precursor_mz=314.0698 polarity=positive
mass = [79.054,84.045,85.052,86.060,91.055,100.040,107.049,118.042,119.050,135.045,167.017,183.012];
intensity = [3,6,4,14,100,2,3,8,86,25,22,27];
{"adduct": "[M+H]+", "neutral_mass": "313.0620", "candidate_formulas": "C7H14F3NO9 (+1.5 ppm), C13H15NO6S (+1.6 ppm), C9H9ClFN9O (+7.2 ppm), C13H16ClN3O2S (-8.5 ppm); 63 CHNOPSFCl formulas within 10 ppm", "formula": "C13H15NO6S", "fragments": "183.012 C8H7O3S+; 167.017 C8H7O2S+; 119.050 C8H7O+; 118.042 C8H6O+; 91.055 C7H7+; 86.060 C4H8NO+; 85.052 C4H7NO+; 84.045 C4H6NO+", "smiles": "O=C(O)C1CN(S(=O)(=O)c2cccc3c2OCC3)CCO1", "instrument": "Bruker timsTOF Pro 2", "collision_energy": "40 eV", "ccs": "159.5"}
